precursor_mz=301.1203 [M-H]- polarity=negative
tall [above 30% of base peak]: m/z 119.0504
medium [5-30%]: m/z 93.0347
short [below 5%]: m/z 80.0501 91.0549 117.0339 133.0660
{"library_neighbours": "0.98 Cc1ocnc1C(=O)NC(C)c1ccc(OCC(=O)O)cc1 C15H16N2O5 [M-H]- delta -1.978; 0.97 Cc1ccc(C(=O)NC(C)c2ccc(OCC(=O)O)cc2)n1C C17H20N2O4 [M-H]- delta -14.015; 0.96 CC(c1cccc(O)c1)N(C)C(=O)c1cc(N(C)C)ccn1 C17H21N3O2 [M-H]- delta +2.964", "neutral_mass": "302.1267", "formula": "C16H18N2O4", "fragments": "119.0504 C8H7O-, 117.0339 C8H5O-, 93.0347 C6H5O-", "smiles": "CC(NC(=O)c1cccn1C)c1ccc(OCC(=O)O)cc1", "instrument": "Bruker timsTOF Pro 2", "collision_energy": "60 eV", "ccs": "183.5"}
